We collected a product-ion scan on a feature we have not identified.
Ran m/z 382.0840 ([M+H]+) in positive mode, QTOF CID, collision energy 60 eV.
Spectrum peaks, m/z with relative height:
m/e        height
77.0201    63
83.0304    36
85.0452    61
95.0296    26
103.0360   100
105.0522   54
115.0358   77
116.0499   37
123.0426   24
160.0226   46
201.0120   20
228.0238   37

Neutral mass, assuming [M+H]+: 382.0840 - 1.0073 = 381.0767 Da.
Mass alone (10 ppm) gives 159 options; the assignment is C17H14F3N3O2S, error +2.2 ppm, RDBE 11.
Diagnostic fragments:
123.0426 C5H6F3+, loss of C12H9N3O2S
115.0358 C6H5F2+, loss of C11H10FN3O2S
105.0522 C5H7F2+, loss of C12H8FN3O2S
103.0360 C5H5F2+, loss of C12H10FN3O2S
77.0201 C3H3F2+, loss of C14H12FN3O2S
The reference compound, N#Cc1ccc(-c2csc(NC(=O)C3(C(F)(F)F)CCOCC3)n2)cc1, has the formula C17H14F3N3O2S.
